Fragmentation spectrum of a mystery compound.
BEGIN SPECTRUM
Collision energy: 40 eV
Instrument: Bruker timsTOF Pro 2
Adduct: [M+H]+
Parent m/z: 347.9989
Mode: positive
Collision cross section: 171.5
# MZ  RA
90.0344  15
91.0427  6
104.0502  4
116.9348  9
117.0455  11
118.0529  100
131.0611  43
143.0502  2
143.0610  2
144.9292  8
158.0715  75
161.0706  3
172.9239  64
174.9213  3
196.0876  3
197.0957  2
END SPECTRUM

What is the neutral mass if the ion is [M+H]+? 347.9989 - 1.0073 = 346.9916 Da.
Elemental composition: C14H10BrN3O3, +3.1 ppm, RDBE 11.
Formulas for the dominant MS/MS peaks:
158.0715 C9H8N3+, loss of C5H3BrO3
144.9292 C4H2BrO+, loss of C10H9N3O2
118.0529 C7H6N2+, loss of C7H5BrNO3
117.0455 C7H5N2+, loss of C7H6BrNO3
116.9348 C3H2Br+, loss of C11H9N3O3
91.0427 C6H5N+, loss of C8H6BrN2O3
90.0344 C6H4N+, loss of C8H7BrN2O3
Top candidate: N-{2-[5-(5-bromofuran-3-yl)-1,2,4-oxadiazol-3-yl]phenyl}acetamide, C14H10BrN3O3, SMILES CC(=O)Nc1ccccc1-c1noc(-c2coc(Br)c2)n1
